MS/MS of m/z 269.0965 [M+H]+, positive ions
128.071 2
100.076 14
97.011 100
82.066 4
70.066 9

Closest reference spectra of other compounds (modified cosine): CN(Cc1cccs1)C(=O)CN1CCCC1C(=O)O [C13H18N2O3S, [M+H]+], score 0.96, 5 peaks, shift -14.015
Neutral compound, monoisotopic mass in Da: 268.0882
What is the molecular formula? C12H16N2O3S
Formula, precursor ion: C12H17N2O3S+
Groups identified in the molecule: carboxylic acid, amide, tertiary amine, pyrrolidine, thiophene
Deduced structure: O=C(CN1CCCC1C(=O)O)NCc1cccs1
Compound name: (2R)-1-({[(thiophen-2-yl)methyl]carbamoyl}methyl)pyrrolidine-2-carboxylic acid
Instrument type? Bruker timsTOF Pro 2
Collision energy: 60 eV
